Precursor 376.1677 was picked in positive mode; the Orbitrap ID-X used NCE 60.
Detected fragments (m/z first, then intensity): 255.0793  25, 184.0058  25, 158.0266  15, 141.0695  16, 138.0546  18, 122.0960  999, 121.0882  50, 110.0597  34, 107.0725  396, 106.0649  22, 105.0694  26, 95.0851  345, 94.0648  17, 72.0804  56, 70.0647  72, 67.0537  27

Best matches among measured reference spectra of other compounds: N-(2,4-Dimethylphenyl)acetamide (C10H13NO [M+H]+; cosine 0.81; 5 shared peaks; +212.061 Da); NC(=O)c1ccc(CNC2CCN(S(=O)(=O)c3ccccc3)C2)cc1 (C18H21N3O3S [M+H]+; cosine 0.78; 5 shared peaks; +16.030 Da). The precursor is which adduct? [M+H]+. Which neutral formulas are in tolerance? C16H23F2N3O5 (-0.4 ppm), C14H26ClN7OS (-1.0 ppm), C11H21N9O6 (-2.8 ppm), C19H25N3O3S (-3.3 ppm), C13H24F3N3O6 (-3.5 ppm); 41 CHNOPSFCl formulas within 5 ppm. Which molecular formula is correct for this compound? C19H25N3O3S. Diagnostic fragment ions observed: 70.0647 = pyrrolinium (proline/pyrrolidine immonium). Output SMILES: Cc1cccc(NC(=O)c2[nH]c(C)c(S(=O)(=O)N3CCCC3)c2C)c1C. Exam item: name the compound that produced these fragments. N-(2,3-DIMETHYLPHENYL)-3,5-DIMETHYL-4-(PYRROLIDINE-1-SULFONYL)-1H-PYRROLE-2-CARBOXAMIDE.
